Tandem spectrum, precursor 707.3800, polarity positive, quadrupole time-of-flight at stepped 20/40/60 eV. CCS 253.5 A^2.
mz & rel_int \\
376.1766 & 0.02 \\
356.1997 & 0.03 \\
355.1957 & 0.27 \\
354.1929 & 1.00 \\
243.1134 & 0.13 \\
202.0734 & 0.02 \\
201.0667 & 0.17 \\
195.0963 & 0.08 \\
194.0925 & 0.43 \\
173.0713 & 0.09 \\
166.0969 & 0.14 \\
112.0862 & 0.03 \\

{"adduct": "[2M+H]+", "neutral_mass": "353.1852", "formula": "C19H23N5O2", "smiles": "CCc1cc(NC(=O)CCc2nc(-c3ccc(C(C)C)cc3)no2)[nH]n1", "name": "N-(3-ethyl-1H-pyrazol-5-yl)-3-{3-[4-(propan-2-yl)phenyl]-1,2,4-oxadiazol-5-yl}propanamide"}
